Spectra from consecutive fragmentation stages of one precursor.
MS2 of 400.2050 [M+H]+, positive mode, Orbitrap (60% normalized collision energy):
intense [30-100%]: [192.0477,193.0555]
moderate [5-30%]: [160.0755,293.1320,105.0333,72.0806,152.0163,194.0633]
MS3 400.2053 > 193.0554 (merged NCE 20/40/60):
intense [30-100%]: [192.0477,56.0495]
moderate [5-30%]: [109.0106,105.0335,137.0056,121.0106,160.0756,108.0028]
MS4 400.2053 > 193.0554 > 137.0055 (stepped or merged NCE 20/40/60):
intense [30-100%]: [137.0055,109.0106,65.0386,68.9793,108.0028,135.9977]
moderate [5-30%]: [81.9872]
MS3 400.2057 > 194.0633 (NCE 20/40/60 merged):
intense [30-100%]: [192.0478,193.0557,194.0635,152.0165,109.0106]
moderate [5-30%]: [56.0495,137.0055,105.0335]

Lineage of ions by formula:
C22H30N3O2S+ -(C12H19N2O)-> C10H11NOS+ -(C3H6N)-> C7H5OS+
C22H30N3O2S+ -(C12H18N2O)-> C10H12NOS+
1. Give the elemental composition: C22H29N3O2S
2. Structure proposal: CC(C)NC(=O)CSc1ccccc1C(=O)N(C)CCN(C)c1ccccc1
